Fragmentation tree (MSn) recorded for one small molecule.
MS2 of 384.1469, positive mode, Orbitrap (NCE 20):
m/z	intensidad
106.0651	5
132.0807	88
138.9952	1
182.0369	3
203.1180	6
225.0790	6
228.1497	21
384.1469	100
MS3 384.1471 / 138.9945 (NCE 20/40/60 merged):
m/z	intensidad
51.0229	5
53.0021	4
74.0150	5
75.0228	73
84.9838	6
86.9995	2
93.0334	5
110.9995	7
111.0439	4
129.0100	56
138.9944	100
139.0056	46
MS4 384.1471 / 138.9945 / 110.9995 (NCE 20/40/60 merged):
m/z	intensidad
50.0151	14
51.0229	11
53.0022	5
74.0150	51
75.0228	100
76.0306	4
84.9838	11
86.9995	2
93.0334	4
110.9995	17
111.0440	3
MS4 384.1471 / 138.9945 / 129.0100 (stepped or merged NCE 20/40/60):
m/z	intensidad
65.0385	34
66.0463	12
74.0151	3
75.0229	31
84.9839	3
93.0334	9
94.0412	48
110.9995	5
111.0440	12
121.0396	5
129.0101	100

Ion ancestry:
C21H23ClN3O2+, minus C14H19N3O gives C7H4ClO+, minus CO gives C6H4Cl+
Anyone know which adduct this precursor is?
[M+H]+
Anyone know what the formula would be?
C21H22ClN3O2
Structure, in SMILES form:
O=C1Nc2ccccc2CCC1N1CCN(C(=O)c2cccc(Cl)c2)CC1
Q: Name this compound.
3-[4-(3-chlorobenzoyl)piperazin-1-yl]-2,3,4,5-tetrahydro-1H-1-benzazepin-2-one
